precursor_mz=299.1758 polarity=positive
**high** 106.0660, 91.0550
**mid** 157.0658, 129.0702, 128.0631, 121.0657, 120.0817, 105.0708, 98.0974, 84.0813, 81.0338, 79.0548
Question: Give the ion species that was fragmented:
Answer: [M+H]+
Question: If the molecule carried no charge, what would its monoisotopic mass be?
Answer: 298.1681
Question: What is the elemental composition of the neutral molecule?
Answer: C18H22N2O2
Question: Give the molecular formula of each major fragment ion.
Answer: 129.0702 C10H9+, 120.0817 C8H10N+, 106.0660 C7H8N+, 98.0974 C6H12N+, 91.0550 C7H7+, 84.0813 C5H10N+, 81.0338 C5H5O+, 79.0548 C6H7+
Question: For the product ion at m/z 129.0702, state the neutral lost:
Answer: C8H14N2O2
Question: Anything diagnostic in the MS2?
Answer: 91.0550 = benzyl/tropylium; 84.0813 = tetrahydropyridinium (piperidine type)
Question: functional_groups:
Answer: amide, primary amine, benzene ring, piperidine, furan
Question: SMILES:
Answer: CC1CCN(C(=O)C(N)c2ccccc2)C(c2ccco2)C1
Question: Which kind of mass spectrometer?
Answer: Bruker timsTOF Pro 2
Question: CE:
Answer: 40 eV
Question: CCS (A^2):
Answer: 169.4
